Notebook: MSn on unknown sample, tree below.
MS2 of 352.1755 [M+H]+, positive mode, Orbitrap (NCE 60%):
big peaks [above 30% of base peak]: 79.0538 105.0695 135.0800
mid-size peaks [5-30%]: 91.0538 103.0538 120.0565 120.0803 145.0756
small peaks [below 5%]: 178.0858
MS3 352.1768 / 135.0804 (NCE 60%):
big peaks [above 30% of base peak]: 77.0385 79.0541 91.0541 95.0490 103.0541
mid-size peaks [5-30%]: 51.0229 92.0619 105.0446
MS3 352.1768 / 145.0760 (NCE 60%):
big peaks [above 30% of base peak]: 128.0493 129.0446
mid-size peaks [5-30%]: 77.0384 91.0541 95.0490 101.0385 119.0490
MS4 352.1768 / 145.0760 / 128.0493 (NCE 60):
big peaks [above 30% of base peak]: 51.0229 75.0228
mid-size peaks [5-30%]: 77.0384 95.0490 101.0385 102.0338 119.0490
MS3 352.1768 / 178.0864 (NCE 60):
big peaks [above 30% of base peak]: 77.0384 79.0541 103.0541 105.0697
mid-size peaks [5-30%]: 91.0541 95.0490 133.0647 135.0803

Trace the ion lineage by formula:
C19H22N5O2+, minus C10H11N5O gives C9H11O+
C19H22N5O2+, minus C9H10N4 gives C10H12NO2+
1. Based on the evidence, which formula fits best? C19H21N5O2
2. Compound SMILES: COc1ccc(CCNC(=O)C(Cc2ccccc2)n2cnnn2)cc1
